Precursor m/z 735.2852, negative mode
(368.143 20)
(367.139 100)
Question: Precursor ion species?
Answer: [2M-H]-
Question: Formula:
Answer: C17H19F3N4O2
Question: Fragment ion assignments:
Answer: 367.139 C17H18F3N4O2-
Question: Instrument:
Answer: Bruker timsTOF Pro 2
Question: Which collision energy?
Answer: 20 eV
Question: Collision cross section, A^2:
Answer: 257.6
